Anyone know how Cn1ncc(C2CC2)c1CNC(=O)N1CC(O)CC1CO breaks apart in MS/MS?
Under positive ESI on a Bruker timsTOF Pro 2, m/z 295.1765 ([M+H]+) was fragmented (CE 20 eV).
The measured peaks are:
295.177 8 C14H23N4O3+
178.098 11 C9H12N3O+
173.093 8 C7H13N2O3+
144.066 57 C6H10NO3+
135.092 13 C8H11N2+
123.092 100 C7H11N2+
118.087 8 C5H12NO2+
